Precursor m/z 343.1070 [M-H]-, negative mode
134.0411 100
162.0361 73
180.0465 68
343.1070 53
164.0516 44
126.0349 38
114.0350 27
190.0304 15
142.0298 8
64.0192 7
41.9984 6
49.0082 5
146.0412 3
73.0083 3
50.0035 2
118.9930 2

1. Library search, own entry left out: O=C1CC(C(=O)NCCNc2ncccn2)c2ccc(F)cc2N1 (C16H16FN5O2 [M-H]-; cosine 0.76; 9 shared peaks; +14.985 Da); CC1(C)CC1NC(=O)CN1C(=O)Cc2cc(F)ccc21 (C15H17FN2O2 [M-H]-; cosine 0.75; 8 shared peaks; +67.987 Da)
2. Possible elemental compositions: C14H13FN8O2 (-0.8 ppm), C16H16F4N2O2 (-1.5 ppm), C12H26FN2O2PS2 (-4.2 ppm), C13H25FO5S2 (+4.5 ppm); 42 CHNOPSFCl formulas within 5 ppm
3. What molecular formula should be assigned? C16H16F4N2O2
4. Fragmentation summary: 164.0516 C9H7FNO-, 162.0361 C9H5FNO-, 142.0298 C9H4NO-, 134.0411 C8H5FN-, 126.0349 C9H4N-, 114.0350 C8H4N-, 64.0192 C4H2N-, 41.9984 CNO-
5. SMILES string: O=C1Nc2ccc(F)cc2C1CC(=O)N1CCCC(C(F)(F)F)C1
6. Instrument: Orbitrap ID-X, MSn scans merged into one pseudo-MS2
7. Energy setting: stepped or merged NCE 20/40/45/60
